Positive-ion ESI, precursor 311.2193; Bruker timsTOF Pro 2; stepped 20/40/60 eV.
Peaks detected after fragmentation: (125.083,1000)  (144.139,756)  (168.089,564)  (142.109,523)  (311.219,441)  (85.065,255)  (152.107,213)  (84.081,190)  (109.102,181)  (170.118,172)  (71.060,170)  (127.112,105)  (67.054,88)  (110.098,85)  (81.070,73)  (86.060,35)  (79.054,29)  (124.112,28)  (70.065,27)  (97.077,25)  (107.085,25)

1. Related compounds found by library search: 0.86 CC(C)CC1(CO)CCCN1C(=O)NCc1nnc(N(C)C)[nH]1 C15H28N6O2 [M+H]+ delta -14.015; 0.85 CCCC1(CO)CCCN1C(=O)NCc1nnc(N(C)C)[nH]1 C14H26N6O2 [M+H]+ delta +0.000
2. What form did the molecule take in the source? [M+H]+
3. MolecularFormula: C14H26N6O2
4. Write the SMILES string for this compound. CN(C)c1nnc(CNC(=O)N2CCCC2(C)CCCO)[nH]1
